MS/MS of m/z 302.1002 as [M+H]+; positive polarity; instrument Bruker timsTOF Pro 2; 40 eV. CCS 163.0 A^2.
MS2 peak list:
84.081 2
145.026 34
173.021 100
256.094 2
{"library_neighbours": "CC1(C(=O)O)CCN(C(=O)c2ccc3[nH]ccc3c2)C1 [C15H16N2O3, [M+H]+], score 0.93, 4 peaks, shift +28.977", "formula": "C14H14F3NO3", "smiles": "O=C(O)C1CCCN(C(=O)c2ccc(C(F)(F)F)cc2)C1", "name": "1-[4-(trifluoromethyl)benzoyl]piperidine-3-carboxylic acid"}
